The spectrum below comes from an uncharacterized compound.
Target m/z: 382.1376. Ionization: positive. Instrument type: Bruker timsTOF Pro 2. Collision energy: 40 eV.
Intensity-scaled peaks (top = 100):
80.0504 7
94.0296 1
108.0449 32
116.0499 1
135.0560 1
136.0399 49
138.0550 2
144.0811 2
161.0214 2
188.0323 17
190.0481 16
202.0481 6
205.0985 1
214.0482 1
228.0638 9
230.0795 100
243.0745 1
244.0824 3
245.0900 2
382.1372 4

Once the [M+H]+ adduct is accounted for, M = 382.1376 - 1.0073 = 381.1303 Da.
The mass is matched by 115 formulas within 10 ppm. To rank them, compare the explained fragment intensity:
C18H18F3N3O3 +0.8 ppm, 100%
C16H15N9O3 +1.4 ppm, 100%
C13H16FN9O4 -1.6 ppm, 100%
C14H17F2N9S +2.0 ppm, 100%
Tie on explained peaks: C18H18F3N3O3 vs C16H15N9O3. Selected C18H18F3N3O3 at +0.8 ppm, RDBE 10.
Fragment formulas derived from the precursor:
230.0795 C11H11F3NO+, loss of C7H8N2O2
228.0638 C11H9F3NO+, loss of C7H10N2O2
202.0481 C9H7F3NO+, loss of C9H12N2O2
190.0481 C8H7F3NO+, loss of C10H12N2O2
188.0323 C8H5F3NO+, loss of C10H14N2O2
108.0449 C6H6NO+, loss of C12H13F3N2O2
Fragment-to-structure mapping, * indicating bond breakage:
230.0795 *C1CCN(c2cccc(OC(F)(F)F)c2)C1
228.0638 *C1CCN(c2cccc(OC(F)(F)F)c2)C1
108.0449 *c1ncoc1C1CC1
Solution: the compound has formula C18H18F3N3O3 and SMILES O=C(NC1CCN(c2cccc(OC(F)(F)F)c2)C1)c1ncoc1C1CC1.
